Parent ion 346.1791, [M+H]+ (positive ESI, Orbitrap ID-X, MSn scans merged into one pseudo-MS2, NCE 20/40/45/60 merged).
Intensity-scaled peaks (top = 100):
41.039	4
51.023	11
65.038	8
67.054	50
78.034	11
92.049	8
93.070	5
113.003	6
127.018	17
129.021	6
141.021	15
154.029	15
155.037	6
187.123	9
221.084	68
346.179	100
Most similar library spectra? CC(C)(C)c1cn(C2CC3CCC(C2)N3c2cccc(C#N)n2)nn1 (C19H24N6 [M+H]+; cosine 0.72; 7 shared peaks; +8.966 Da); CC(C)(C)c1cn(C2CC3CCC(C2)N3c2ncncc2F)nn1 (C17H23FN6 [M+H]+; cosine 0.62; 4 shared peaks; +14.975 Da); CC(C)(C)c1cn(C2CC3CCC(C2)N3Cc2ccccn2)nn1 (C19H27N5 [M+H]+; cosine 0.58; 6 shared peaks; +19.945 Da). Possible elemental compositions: C14H29ClFNO5 (0.0 ppm), C18H24ClN5 (-0.6 ppm), C15H27N3O4S (-1.2 ppm), C16H28FN3S2 (+2.8 ppm), C19H19N7 (+4.7 ppm); 23 CHNOPSFCl formulas within 5 ppm. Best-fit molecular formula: C18H24ClN5. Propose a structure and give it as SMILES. CC(C)(C)c1cn(C2CC3CCC(C2)N3c2ccncc2Cl)nn1.
